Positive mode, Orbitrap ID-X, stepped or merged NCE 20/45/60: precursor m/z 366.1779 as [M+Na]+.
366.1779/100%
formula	C19H25N3O3
